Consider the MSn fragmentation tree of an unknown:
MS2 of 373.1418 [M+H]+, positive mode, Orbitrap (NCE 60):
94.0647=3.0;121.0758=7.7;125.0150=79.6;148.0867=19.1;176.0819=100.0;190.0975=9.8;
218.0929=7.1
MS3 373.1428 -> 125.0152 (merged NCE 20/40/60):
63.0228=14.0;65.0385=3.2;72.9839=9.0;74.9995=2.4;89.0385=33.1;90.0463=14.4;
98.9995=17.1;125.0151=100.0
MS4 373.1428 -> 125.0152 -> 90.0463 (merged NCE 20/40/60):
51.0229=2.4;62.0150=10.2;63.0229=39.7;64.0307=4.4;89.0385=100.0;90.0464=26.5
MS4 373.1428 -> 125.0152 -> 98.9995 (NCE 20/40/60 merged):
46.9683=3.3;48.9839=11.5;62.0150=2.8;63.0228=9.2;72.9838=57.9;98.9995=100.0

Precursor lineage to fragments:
C19H22ClN4O2+ -(C12H16N4O2)-> C7H6Cl+ -(Cl)-> C7H6+
C19H22ClN4O2+ -(C12H16N4O2)-> C7H6Cl+ -(C2H2)-> C5H4Cl+
{"formula": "C19H21ClN4O2", "smiles": "Cc1nc2cc(=O)[nH]n2c(C)c1CCC(=O)N(C)Cc1ccc(Cl)cc1"}
